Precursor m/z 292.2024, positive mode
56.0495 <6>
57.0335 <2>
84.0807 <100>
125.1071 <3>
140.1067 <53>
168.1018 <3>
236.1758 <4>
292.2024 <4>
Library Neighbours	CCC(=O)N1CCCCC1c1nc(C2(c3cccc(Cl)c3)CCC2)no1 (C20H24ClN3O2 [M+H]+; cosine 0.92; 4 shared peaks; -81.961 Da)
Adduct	[M+H]+
Neutral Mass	291.1947
Formula	C16H25N3O2
Name	1-[2-(3-cyclohexyl-1,2,4-oxadiazol-5-yl)piperidin-1-yl]propan-1-one
Smiles	CCC(=O)N1CCCCC1c1nc(C2CCCCC2)no1
Instrument	Orbitrap ID-X, MSn scans merged into one pseudo-MS2
Collision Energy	merged NCE 20/30/40/60
